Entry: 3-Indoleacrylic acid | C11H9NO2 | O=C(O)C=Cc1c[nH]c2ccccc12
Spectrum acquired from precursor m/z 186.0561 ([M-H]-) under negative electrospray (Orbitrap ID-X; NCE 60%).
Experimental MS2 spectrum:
116.0500 14
140.0499 4
142.0655 100
